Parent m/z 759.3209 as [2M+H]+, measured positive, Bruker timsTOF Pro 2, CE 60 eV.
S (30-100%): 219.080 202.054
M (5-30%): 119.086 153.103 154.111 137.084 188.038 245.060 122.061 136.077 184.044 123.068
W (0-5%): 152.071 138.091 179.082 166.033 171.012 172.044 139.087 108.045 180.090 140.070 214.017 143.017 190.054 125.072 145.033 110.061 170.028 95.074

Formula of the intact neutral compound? C18H25N3O4S. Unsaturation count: 8. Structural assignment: CCc1cccc(CNC(=O)N2CC3(C2)C(C(=O)NC)CCS3(=O)=O)c1.
